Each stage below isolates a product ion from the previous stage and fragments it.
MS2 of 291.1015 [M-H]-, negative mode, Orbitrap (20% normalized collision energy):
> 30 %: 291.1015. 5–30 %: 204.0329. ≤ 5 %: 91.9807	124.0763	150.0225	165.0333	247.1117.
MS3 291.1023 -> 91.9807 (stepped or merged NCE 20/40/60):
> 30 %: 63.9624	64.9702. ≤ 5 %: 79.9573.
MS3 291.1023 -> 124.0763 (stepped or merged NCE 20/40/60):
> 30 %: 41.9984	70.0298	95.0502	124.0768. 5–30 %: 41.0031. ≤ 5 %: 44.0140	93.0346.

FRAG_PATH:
C11H19N2O5S- -(C10H17NO3)-> CH2NO2S-
C11H19N2O5S- -(C4H9NO4S)-> C7H10NO-
{"formula": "C11H20N2O5S", "smiles": "O=C(O)CCC1CCN(S(=O)(=O)N2CCOCC2)C1"}
